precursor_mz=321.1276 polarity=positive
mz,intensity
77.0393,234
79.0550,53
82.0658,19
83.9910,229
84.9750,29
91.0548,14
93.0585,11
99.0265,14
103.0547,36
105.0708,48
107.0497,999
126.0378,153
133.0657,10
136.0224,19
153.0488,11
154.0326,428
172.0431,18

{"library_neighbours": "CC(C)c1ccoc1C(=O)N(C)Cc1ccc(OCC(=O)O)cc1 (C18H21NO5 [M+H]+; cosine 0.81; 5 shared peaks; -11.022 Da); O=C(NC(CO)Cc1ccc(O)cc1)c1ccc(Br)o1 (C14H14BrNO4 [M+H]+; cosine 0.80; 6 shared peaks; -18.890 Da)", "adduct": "[M+H]+", "formula": "C16H20N2O3S", "smiles": "CC(C)c1nc(C(=O)NC(CO)Cc2ccc(O)cc2)cs1", "instrument": "Bruker timsTOF Pro 2", "collision_energy": "60 eV", "ccs": "174.0"}
